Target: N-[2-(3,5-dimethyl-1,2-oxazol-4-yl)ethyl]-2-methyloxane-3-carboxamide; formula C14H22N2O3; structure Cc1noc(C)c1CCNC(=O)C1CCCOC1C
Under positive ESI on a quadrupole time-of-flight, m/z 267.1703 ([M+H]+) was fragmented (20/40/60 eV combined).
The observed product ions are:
S (above 30% of base peak)	141.1027 [C7H13N2O+], 99.0810 [C6H11O+]
M (5-30%)	124.0762 [C7H10NO+], 82.0657 [C5H8N+], 267.1708 [C14H23N2O3+], 127.0759 [C7H11O2+], 249.1601 [C14H21N2O2+], 167.0819 [C8H11N2O2+]
W (below 5%)	81.0705 [C6H9+], 112.0764 [C6H10NO+], 79.0548 [C6H7+], 71.0498 [C4H7O+]
